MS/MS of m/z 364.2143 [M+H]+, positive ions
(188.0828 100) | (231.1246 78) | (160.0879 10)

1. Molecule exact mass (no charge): 363.2059
2. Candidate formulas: C17H33NO5S (-2.5 ppm), C21H25N5O (+3.1 ppm), C17H30FNO6 (+3.6 ppm), C16H31FN3O3P (-4.6 ppm), C15H30ClN5O3 (+9.1 ppm); 29 CHNOPSFCl formulas within 10 ppm
3. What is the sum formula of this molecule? C21H25N5O
4. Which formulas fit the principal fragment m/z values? 231.1246 C12H15N4O+; 188.0828 C10H10N3O+; 160.0879 C9H10N3+
5. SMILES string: Cc1nc2c(cc1C(=O)NCCN1CCc3ccccc3C1)c(C)nn2C
6. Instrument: Bruker timsTOF Pro 2
7. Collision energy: 40 eV
8. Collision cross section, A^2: 196.9
